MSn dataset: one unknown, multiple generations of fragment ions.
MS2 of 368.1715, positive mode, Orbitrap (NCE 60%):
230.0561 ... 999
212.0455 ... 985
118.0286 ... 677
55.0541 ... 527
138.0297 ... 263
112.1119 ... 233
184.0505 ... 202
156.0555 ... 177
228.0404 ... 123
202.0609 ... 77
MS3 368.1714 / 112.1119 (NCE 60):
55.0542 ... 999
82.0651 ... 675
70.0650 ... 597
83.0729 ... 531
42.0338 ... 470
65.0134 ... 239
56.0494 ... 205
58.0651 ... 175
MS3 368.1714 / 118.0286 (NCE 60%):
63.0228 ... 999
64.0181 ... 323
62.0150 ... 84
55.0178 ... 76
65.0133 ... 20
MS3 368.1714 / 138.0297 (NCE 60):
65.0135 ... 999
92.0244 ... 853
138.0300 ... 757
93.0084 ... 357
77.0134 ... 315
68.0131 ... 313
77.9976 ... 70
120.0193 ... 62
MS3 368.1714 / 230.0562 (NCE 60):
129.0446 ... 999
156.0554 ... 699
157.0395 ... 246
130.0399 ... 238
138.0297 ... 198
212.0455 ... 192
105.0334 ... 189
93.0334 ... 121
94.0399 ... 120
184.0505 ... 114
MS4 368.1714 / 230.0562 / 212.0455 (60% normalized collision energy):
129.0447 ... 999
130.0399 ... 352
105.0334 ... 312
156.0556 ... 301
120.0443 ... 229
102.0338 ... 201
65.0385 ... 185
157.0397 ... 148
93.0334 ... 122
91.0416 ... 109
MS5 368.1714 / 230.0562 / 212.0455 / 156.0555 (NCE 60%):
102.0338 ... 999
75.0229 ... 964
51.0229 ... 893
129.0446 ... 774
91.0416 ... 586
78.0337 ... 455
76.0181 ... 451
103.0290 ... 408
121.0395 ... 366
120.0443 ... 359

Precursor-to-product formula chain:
C19H22N5O3+, minus C12H8N4O3 gives C7H14N+
1. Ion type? [M+H]+
2. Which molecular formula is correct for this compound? C19H21N5O3
3. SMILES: CC1CCCCCN1C(=O)c1cc(-c2ccco2)n2cnc(C(N)=O)c2n1
